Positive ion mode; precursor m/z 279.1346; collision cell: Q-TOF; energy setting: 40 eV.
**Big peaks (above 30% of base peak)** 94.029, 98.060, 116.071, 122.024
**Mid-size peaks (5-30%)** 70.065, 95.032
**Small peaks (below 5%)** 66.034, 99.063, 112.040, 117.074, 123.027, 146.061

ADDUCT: [M+H]+
PRECURSOR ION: C14H19N2O4+
FORMULA: C14H18N2O4
GROUPS: carboxylic acid, amide, pyridine, pyrrolidine
SMILES: C1(C(=O)O)CCN(C(=O)c2ncccc2OC(C)C)C1
